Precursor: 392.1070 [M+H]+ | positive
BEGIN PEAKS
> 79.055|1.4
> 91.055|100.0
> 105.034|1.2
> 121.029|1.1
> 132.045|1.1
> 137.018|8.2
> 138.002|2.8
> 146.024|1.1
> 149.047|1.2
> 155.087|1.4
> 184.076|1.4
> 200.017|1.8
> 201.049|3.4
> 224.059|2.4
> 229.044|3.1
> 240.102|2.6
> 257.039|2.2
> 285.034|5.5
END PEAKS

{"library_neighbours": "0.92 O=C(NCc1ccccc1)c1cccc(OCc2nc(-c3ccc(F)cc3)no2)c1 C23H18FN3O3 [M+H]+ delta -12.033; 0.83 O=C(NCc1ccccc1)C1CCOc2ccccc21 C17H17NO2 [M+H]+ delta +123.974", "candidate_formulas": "C15H23Cl2N5OS (-0.8 ppm), C11H26N3O6PS2 (-0.9 ppm), C21H17N3O3S (+1.7 ppm), C13H15F6N3O4 (+7.8 ppm); 154 CHNOPSFCl formulas within 10 ppm", "formula": "C21H17N3O3S", "smiles": "O=C(NCc1ccccc1)c1cccc(OCc2nc(-c3ccsc3)no2)c1", "instrument": "Bruker timsTOF Pro 2", "collision_energy": "40 eV", "ccs": "189.8"}
